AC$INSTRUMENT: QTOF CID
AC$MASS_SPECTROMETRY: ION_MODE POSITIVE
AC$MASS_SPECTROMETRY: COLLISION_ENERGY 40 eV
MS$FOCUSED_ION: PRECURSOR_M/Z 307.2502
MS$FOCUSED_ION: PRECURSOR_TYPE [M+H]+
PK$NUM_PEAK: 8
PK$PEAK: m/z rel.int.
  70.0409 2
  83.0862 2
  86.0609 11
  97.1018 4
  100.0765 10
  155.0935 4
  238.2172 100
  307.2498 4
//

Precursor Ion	C17H31N4O+
Formula	C17H30N4O
Rdbe	5
Groups	tertiary amine, morpholine
Smiles	CC(C)(C)C1CCC(CN2CCOCC2c2nc[nH]n2)CC1
